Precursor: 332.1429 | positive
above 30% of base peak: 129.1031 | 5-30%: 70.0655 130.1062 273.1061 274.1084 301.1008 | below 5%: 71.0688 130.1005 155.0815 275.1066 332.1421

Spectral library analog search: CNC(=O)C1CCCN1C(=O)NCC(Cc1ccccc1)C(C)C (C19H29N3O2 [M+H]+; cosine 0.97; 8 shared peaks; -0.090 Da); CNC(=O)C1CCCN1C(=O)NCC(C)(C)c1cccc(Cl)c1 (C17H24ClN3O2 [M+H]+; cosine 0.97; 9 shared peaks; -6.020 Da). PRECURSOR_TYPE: [M+H]+. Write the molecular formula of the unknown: C17H21N3O2S. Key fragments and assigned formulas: 301.1008 C16H17N2O2S+; 273.1061 C15H17N2OS+; 155.0815 C7H11N2O2+; 129.1031 C6H13N2O+; 70.0655 C4H8N+. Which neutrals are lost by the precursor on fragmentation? CH5N (methylamine) to 301.1008. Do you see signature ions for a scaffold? 70.0655 = pyrrolinium (proline/pyrrolidine immonium). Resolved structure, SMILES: C1(C(=O)NC)CCCN1C(=O)NCCc1csc2ccccc12. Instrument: Bruker timsTOF Pro 2. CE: 20 eV. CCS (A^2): 172.3.
